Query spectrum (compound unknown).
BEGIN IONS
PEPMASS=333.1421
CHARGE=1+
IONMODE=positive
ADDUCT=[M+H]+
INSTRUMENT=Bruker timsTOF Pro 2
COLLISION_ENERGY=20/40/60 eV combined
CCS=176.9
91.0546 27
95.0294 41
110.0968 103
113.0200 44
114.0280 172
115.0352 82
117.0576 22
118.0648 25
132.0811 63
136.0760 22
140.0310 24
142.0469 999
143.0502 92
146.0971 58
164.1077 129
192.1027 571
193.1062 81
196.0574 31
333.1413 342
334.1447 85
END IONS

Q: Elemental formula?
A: C18H18F2N2O2
Q: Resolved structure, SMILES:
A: C#CC1CCCN(C(=O)C2CC(=O)N(c3ccc(F)c(F)c3)C2)C1
